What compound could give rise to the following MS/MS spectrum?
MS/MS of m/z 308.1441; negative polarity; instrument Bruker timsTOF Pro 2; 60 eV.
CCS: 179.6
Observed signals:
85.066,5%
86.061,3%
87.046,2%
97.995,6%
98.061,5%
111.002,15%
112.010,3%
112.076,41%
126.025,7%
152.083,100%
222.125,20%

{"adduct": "[M-H]-", "neutral_mass": "309.1511", "precursor_ion": "C15H22N3O2S-", "fragments": "126.025 C5H6N2S-, 112.076 C6H10NO-, 111.002 C4H3N2S-, 98.061 C5H8NO-, 97.995 C3H2N2S-, 86.061 C4H8NO-, 85.066 C5H9O-", "formula": "C15H23N3O2S", "rdbe": "6", "groups": "amide, piperidine, thiazole", "smiles": "CCCC(=O)N1CCCC(C(=O)Nc2ncc(CC)s2)C1", "name": "1-butanoyl-N-(5-ethyl-1,3-thiazol-2-yl)piperidine-3-carboxamide"}
